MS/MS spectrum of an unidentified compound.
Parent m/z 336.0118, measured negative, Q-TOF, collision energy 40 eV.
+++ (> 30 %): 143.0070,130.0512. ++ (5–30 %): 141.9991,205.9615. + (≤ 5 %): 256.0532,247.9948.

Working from [M-H]-: M = 336.0118 + 1.0073 = 337.0191 Da.
Elemental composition C12H13ClFNO5S (+1.1 ppm, RDBE 6), picked from 101 formulas within 10 ppm.
Breaking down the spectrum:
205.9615 C7H4ClFO2S-, loss of C5H8NO3
143.0070 C7H5ClF-, loss of C5H7NO5S
130.0512 C5H8NO3-, loss of C7H4ClFO2S
Bond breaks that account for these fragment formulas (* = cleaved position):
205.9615 *S(=O)(=O)Cc1cc(F)ccc1Cl
143.0070 *Cc1cc(F)ccc1Cl
130.0512 *N1CCOCC1C(=O)O
Annotation: O=C(O)C1COCCN1S(=O)(=O)Cc1cc(F)ccc1Cl, C12H13ClFNO5S
